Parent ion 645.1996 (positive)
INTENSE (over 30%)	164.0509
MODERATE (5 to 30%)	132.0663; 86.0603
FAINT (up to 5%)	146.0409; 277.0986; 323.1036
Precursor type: [2M+H]+
Write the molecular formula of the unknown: C15H15FN2O5
Identify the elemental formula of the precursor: C30H31F2N4O10+
SMILES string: O=C1CC(C(=O)N2CCOC(C(=O)O)C2)c2ccc(F)cc2N1
Instrument: Bruker timsTOF Pro 2
Collision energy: 60 eV
Collision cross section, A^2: 227.7
